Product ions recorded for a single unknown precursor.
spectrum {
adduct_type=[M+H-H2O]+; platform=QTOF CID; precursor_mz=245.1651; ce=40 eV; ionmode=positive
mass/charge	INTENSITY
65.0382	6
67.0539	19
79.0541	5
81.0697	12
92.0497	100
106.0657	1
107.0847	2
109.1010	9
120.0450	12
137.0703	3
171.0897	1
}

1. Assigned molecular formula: C15H22N2O2
2. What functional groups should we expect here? amide, alcohol, pyridine
3. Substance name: N-[(1-hydroxycycloheptyl)methyl]-6-methylpyridine-2-carboxamide
4. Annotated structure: C(=O)(NCC1(O)CCCCCC1)c1cccc(C)n1
